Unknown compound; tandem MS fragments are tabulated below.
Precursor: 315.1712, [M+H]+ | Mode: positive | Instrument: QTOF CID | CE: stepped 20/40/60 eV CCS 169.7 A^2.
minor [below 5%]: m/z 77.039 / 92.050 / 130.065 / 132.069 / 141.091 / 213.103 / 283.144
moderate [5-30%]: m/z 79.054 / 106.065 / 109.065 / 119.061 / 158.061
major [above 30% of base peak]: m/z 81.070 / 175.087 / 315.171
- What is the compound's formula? C18H22N2O3
- Deduced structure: c1(-c2nc(C)co2)cccc(NC2CCC(C(=O)OC)CC2)c1
